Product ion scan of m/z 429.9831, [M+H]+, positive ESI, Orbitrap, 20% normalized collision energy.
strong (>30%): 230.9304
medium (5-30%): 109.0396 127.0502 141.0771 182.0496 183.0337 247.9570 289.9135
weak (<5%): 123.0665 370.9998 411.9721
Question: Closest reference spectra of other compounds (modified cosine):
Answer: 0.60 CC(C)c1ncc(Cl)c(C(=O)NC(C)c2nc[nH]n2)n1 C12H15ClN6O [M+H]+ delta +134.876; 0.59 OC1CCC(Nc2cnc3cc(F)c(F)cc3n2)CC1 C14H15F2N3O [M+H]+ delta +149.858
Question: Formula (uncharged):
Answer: C13H12IN5O2S
Question: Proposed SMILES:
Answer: Cc1cc(C(=O)NNC(=S)NC(=O)c2ccccc2I)n[nH]1
Question: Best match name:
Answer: 2-iodo-N-({2-[(3-methyl-1H-pyrazol-5-yl)carbonyl]hydrazino}carbothioyl)benzamide
